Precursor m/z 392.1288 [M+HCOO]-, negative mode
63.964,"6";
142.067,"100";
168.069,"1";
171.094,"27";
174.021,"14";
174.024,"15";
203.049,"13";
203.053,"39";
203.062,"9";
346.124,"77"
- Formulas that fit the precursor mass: C17H21N3O3S (+0.7 ppm), C16H26ClNO3S (-4.6 ppm), C9H26ClN7OS2 (-6.6 ppm); 69 CHNOPSFCl formulas within 10 ppm
- Molecular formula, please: C17H21N3O3S
- What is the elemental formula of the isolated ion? C18H22N3O5S-
- Losses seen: CH2O2 (formic acid from the adduct) to 346.124
- Identify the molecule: (3S,4R)-3-cyano-N-[(1,1-dioxo-1lambda6-thiolan-2-yl)methyl]-4-phenylpyrrolidine-1-carboxamide
- Candidate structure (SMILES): N#CC1CN(C(=O)NCC2CCCS2(=O)=O)CC1c1ccccc1
- MS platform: Bruker timsTOF Pro 2
- Collision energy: stepped 20/40/60 eV
- CCS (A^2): 193.2
